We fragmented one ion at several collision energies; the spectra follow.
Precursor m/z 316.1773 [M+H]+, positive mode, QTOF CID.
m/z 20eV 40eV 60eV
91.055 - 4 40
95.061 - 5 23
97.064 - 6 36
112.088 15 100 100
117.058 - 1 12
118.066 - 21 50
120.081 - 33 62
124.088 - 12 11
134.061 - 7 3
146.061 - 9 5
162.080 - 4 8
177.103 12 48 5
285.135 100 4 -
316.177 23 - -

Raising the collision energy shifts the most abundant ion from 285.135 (C15H17N4O2+) to 112.088 (C5H10N3+).
1. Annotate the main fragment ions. 285.135 C15H17N4O2+, 177.103 C10H13N2O+, 124.088 C6H10N3+, 120.081 C8H10N+, 118.066 C8H8N+, 117.058 C8H7N+, 112.088 C5H10N3+, 95.061 C5H7N2+
2. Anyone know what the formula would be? C16H21N5O2
3. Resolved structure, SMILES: CNC(=O)c1cccc(NCC(=O)Nc2cc(C)nn2C)c1C
